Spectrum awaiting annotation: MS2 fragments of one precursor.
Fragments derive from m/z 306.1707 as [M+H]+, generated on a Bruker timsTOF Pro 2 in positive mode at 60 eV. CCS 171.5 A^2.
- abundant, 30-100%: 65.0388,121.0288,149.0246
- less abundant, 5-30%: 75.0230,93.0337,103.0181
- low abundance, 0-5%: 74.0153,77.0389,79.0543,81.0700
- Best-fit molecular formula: C17H23NO4
- Please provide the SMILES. CCCOC1CCCN(C(=O)c2cccc(C(=O)O)c2)CC1
